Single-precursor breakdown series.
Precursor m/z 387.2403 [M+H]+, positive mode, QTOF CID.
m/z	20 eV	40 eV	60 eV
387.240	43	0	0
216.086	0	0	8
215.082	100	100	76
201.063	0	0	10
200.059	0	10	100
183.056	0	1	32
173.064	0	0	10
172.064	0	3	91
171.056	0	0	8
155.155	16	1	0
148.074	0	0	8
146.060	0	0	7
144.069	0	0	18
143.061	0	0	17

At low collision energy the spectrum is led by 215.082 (C12H11N2O2+); at high energy, 200.059 (C11H8N2O2+) takes over.
Identify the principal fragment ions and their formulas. 215.082 C12H11N2O2+; 200.059 C11H8N2O2+; 183.056 C11H7N2O+; 172.064 C10H8N2O+; 155.155 C9H19N2+; 144.069 C9H8N2+; 143.061 C9H7N2+
What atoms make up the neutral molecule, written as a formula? C21H30N4O3
Putative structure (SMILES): c1cccc(OC)c1-n1ncc(C(=O)N2CCN(CC(C)(C)O)CC2C)c1C
